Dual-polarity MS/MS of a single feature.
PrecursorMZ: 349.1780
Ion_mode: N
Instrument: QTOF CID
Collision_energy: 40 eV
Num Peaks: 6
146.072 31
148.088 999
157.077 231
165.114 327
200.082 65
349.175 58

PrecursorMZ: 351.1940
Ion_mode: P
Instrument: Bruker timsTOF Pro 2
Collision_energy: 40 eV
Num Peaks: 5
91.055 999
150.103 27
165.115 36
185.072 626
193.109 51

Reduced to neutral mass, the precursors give 350.1853 from 349.1780 as [M-H]-, 350.1867 from 351.1940 as [M+H]+.
Q: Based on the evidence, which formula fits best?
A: C19H22N6O
Q: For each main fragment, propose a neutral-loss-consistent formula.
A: from the [M-H]- precursor, 200.082 C11H10N3O-; 165.114 C8H13N4-; 157.077 C10H9N2-; 148.088 C8H10N3-; 146.072 C8H8N3-
Q: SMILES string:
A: Cc1nc(C2CCCCN2C(=O)c2cnn(Cc3ccccc3)c2)n[nH]1
